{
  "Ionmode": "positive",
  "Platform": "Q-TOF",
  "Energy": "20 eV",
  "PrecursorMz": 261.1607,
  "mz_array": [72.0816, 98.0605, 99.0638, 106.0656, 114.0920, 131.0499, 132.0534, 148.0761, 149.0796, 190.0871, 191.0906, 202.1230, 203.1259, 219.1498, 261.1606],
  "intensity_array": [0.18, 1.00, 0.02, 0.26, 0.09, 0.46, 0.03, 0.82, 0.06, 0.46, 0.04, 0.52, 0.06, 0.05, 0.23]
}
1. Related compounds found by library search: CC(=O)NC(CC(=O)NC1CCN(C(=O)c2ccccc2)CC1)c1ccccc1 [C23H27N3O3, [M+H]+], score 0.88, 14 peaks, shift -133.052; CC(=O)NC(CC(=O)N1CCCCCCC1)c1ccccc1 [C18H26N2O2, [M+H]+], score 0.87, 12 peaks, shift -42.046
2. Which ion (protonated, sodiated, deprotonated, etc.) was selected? [M+H]+
3. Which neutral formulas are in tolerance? C14H25ClO2 (-3.4 ppm), C15H20N2O2 (+3.6 ppm), C8H17FN8O (+9.6 ppm); 9 CHNOPSFCl formulas within 10 ppm
4. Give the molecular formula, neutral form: C15H20N2O2
5. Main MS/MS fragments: 202.1230 C13H16NO+, 148.0761 C9H10NO+, 98.0605 C5H8NO+
6. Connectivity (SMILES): CC(=O)NC(CC(=O)N1CCCC1)c1ccccc1
